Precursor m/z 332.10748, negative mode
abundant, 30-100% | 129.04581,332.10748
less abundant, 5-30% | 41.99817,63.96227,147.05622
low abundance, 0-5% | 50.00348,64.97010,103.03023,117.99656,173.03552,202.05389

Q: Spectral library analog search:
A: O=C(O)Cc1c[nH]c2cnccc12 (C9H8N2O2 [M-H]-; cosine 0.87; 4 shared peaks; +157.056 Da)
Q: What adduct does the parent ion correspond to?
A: [M-H]-
Q: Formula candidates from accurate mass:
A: C16H19N3O3S (+0.1 ppm), C11H22F3N3OS2 (-2.6 ppm), C16H17ClFN5 (-2.7 ppm), C9H16FN9O2S (+4.8 ppm); 35 CHNOPSFCl formulas within 5 ppm
Q: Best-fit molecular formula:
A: C16H19N3O3S
Q: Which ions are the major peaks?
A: 129.04581 C8H5N2-, 63.96227 O2S-, 41.99817 CNO-
Q: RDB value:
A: 9
Q: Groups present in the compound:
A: amide, sulfone, pyridine
Q: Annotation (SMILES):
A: CC1(C)CC(NC(=O)c2ccnc3ccncc23)CCS1(=O)=O
Q: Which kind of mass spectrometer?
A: Orbitrap ID-X, MSn scans merged into one pseudo-MS2
Q: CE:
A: stepped or merged NCE 20/40/45/60
